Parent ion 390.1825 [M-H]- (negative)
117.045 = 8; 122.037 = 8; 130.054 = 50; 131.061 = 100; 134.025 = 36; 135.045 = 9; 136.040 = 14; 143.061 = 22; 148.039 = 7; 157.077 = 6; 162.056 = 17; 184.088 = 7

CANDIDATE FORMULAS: C23H25N3O3 (+0.5 ppm), C22H30ClNO3 (-4.2 ppm), C23H28ClF2N (+5.0 ppm), C15H26FN5O6 (+7.8 ppm); 79 CHNOPSFCl formulas within 10 ppm
FORMULA: C23H25N3O3
PRECURSOR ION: C23H24N3O3-
FRAGMENTS: 162.056 C9H8NO2-, 143.061 C9H7N2-, 135.045 C8H7O2-, 131.061 C8H7N2-, 130.054 C8H6N2-
RDBE: 13
GROUPS: ester; methoxy; tertiary amine; benzene ring; pyrrolidine; imidazole
NAME: 4-{[2-(1H-1,3-benzodiazol-2-yl)pyrrolidin-1-yl]methyl}-2-methoxyphenyl cyclopropanecarboxylate
SMILES: COc1cc(CN2CCCC2c2nc3ccccc3[nH]2)ccc1OC(=O)C1CC1
INSTRUMENT: Bruker timsTOF Pro 2
COLLISION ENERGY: 60 eV
CCS: 196.4
